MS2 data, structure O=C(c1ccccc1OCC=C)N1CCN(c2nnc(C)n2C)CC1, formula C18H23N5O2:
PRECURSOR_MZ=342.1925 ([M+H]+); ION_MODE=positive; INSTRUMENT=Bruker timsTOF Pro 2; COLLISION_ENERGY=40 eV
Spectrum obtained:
-----
222.172:48,
182.141:59 [C8H16N5+],
161.061:62 [C10H9O2+],
143.050:9 [C10H7O+],
139.099:14 [C6H11N4+],
133.066:59 [C9H9O+],
133.029:100 [C8H5O2+],
125.083:70 [C5H9N4+],
121.029:10 [C7H5O2+],
115.055:36 [C9H7+],
105.071:77 [C8H9+],
91.055:10 [C7H7+]
-----
Ion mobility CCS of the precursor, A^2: 176.0
